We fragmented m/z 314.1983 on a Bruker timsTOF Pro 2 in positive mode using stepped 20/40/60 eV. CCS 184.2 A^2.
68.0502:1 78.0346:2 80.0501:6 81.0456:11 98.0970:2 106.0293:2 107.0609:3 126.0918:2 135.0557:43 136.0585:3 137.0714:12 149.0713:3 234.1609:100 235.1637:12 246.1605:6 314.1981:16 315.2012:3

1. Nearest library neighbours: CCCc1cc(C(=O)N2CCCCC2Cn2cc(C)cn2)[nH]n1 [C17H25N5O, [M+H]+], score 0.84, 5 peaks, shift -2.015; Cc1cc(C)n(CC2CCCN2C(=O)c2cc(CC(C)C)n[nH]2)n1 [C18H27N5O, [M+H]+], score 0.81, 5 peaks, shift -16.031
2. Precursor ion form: [M+H]+
3. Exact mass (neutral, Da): 313.1903
4. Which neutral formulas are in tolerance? C17H23N5O (+2.4 ppm), C16H28ClN3O (-3.4 ppm), C11H25F2N5O3 (-4.9 ppm), C16H27NO5 (+6.7 ppm), C11H28ClN5O3 (+9.4 ppm); 16 CHNOPSFCl formulas within 10 ppm
5. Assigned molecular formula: C17H23N5O
6. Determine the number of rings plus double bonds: 9
7. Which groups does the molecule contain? amide; pyridine; piperidine; imidazole
8. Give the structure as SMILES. CC1CCN(C(=O)c2ccc(N(C)Cc3ncc[nH]3)nc2)CC1
